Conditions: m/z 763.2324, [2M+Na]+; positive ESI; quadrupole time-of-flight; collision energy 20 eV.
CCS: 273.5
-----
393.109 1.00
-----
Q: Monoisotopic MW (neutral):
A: 370.1199
Q: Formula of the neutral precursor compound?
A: C16H22N2O6S
Q: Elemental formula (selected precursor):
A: C32H44N4NaO12S2+
Q: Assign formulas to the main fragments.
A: 393.109 C16H22N2NaO6S+
